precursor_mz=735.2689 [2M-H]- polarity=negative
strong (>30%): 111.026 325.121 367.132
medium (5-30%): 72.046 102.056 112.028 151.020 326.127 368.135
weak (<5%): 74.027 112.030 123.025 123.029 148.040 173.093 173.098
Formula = C17H21FN2O6
Smiles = c1ccc(OCC(=O)N2CCOC(CN(CC(=O)O)C(C)=O)C2)c(F)c1
Instrument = Bruker timsTOF Pro 2
Collision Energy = 60 eV
Ccs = 250.8
